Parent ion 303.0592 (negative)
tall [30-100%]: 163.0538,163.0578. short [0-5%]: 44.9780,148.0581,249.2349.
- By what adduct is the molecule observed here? [M-H]-
- Best-fit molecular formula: C10H16N4O3S2
- Double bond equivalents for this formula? 5
- Functional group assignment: sulfonamide; urea; piperazine; thiazole
- Compound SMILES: CS(=O)(=O)N1CCN(C(=O)NCc2nccs2)CC1
- Instrument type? Bruker timsTOF Pro 2
- Energy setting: 20/40/60 eV combined
- Collision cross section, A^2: 189.0
